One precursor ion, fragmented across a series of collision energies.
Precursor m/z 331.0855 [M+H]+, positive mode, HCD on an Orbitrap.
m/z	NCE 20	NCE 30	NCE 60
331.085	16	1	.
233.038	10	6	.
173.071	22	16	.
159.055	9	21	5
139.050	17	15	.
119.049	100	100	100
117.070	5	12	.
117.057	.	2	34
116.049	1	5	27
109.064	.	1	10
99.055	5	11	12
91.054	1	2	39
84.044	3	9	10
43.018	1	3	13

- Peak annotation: 233.038 C11H9N2O2S+; 159.055 C9H7N2O+; 139.050 C6H7N2O2+; 99.055 C4H7N2O+; 91.054 C7H7+; 84.044 C4H6NO+; 43.018 C2H3O+
- Molecular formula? C15H14N4O3S
- Top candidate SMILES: Cc1cc(NC(=O)CSc2nnc(-c3ccccc3C)o2)no1
